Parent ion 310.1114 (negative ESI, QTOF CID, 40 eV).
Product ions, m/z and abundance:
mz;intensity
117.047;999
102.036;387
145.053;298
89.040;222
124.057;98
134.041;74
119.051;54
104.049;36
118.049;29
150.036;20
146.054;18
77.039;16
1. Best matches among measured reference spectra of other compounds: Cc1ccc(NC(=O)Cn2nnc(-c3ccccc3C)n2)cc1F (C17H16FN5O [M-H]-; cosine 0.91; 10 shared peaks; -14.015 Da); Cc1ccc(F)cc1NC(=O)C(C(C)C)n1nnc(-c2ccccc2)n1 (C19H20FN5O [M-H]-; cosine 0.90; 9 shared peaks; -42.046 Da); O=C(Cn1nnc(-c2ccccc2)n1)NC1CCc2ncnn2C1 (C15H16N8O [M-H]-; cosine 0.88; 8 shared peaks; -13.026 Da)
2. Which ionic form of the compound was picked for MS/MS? [M-H]-
3. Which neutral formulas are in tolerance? C10H22ClN5O2S (+1.3 ppm), C16H14FN5O (+1.4 ppm), C13H15F2N5O2 (-2.3 ppm), C8H21N7O2S2 (-3.7 ppm), C17H23Cl2N (-6.7 ppm); 37 CHNOPSFCl formulas within 10 ppm
4. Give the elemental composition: C16H14FN5O
5. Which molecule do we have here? N-(5-fluoro-2-methylphenyl)-2-(5-phenyl-2H-1,2,3,4-tetrazol-2-yl)acetamide
6. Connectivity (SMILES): Cc1ccc(F)cc1NC(=O)Cn1nnc(-c2ccccc2)n1
